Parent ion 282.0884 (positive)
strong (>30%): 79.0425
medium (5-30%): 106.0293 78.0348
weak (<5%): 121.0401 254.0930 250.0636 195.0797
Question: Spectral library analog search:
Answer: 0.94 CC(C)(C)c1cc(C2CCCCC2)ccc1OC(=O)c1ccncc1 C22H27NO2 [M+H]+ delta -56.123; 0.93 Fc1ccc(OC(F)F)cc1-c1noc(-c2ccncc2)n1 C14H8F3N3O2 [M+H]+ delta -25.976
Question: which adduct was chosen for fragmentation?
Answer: [M+H]+
Question: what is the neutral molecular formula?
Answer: C15H11N3O3
Question: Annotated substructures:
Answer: ester; methoxy; benzene ring; pyridine
Question: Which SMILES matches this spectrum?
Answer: COC(=O)c1cccc(-c2noc(-c3ccncc3)n2)c1
Question: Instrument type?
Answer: Bruker timsTOF Pro 2
Question: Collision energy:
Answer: 40 eV
